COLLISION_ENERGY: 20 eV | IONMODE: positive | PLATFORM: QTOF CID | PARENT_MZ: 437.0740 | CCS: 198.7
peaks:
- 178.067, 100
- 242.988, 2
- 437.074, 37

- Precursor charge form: [M+H]+
- Suggest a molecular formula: C20H18ClFN2O4S
- Parent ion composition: C20H19ClFN2O4S+
- Exam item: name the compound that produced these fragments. 1-(4-chlorobenzenesulfonyl)-N-[1-(2-fluorophenyl)-5-oxopyrrolidin-3-yl]cyclopropane-1-carboxamide
- SMILES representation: O=C1CC(NC(=O)C2(S(=O)(=O)c3ccc(Cl)cc3)CC2)CN1c1ccccc1F
